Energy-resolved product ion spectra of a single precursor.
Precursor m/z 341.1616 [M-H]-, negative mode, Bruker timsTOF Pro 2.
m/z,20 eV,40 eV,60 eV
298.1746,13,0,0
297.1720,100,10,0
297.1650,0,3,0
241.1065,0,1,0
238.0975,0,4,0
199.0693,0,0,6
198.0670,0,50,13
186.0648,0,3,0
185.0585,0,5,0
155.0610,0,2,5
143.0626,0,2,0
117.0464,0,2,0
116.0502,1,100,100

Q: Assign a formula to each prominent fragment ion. 297.1720 C17H21N4O-; 198.0670 C11H8N3O-. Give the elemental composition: C18H22N4O3. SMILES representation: CN(C)C(CNC(=O)c1cc(C(=O)O)n(-c2ccccc2)n1)C1CC1. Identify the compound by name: 3-{[2-cyclopropyl-2-(dimethylamino)ethyl]carbamoyl}-1-phenyl-1H-pyrazole-5-carboxylic acid.
